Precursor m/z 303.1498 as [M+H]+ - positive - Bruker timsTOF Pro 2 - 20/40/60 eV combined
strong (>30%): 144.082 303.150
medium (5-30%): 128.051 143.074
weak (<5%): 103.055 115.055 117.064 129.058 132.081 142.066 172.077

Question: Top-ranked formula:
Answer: C20H18N2O
Question: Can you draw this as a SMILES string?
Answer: Cc1cc(C(=O)N2CCc3ccccc3C2)c2ccccc2n1
